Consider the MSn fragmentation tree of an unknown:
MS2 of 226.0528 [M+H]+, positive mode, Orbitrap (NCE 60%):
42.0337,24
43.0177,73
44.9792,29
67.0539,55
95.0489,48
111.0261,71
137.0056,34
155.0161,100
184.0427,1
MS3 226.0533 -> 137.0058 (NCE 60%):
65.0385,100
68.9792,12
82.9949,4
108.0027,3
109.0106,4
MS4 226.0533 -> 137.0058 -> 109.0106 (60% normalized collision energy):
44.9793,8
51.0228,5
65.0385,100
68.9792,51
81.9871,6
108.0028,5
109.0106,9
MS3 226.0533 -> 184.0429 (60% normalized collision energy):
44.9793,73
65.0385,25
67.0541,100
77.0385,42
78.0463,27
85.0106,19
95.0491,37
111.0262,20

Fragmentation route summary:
C10H12NO3S+ -(C3H7NO2)-> C7H5OS+ -(CO)-> C6H5S+
C10H12NO3S+ -(C2H2O)-> C8H10NO2S+
1. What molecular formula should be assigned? C10H11NO3S
2. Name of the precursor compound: 5-acetyl-4H,5H,6H,7H-thieno[3,2-c]pyridine-2-carboxylic acid
3. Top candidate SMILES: c12sc(C(=O)O)cc1CN(C(C)=O)CC2
